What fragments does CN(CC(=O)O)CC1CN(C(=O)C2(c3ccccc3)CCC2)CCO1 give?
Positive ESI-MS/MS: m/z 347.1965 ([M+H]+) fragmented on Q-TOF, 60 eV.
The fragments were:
77.0385 (rel. 9) "C6H5+";
91.0544 (rel. 100) "C7H7+";
103.0545 (rel. 76) "C8H7+";
115.0546 (rel. 8) "C9H7+";
116.0621 (rel. 19) "C9H8+";
129.0700 (rel. 14) "C10H9+";
131.0858 (rel. 43) "C10H11+"
Collision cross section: 177.8
